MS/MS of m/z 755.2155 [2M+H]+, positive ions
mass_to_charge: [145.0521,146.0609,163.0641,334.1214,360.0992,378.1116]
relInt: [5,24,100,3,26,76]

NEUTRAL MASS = 377.1045
FORMULA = C17H19N3O5S
FRAGMENTS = 378.1116 C17H20N3O5S+, 146.0609 C9H8NO+
SMILES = O=C(O)c1cccc2c1N(S(=O)(=O)c1cnn(C3CCOCC3)c1)CC2
INSTRUMENT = Bruker timsTOF Pro 2
COLLISION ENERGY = stepped 20/40/60 eV
CCS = 266.6
